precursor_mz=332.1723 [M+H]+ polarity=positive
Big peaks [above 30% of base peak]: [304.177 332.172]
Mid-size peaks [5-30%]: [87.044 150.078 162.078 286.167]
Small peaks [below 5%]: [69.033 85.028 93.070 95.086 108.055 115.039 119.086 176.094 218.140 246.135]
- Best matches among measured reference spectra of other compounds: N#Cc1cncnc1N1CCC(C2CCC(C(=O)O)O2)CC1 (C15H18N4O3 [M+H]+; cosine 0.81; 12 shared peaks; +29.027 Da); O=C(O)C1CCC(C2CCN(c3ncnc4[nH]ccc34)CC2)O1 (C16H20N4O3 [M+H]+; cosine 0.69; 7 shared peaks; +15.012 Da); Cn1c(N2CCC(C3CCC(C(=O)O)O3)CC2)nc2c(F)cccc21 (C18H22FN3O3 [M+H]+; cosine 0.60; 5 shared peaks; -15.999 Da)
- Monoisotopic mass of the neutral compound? 331.1644
- Formulas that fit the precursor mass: C16H21N5O3 (+1.8 ppm), C14H18FN9 (-5.7 ppm), C8H26ClN9OS (-5.8 ppm), C9H26FN7OS2 (+7.8 ppm), C16H26FNO3S (+9.9 ppm); 36 CHNOPSFCl formulas within 10 ppm
- Which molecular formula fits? C16H21N5O3
- Assign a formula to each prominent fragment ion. 304.177 C15H22N5O2+, 162.078 C7H8N5+, 150.078 C6H8N5+
- Annotation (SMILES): Cc1cc(N2CCC(C3CCC(C(=O)O)O3)CC2)n2ncnc2n1
- Identify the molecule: (2R,5S)-5-(1-{5-methyl-[1,2,4]triazolo[1,5-a]pyrimidin-7-yl}piperidin-4-yl)oxolane-2-carboxylic acid
- MS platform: Bruker timsTOF Pro 2
- Energy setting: 40 eV
- Collision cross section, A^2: 172.6
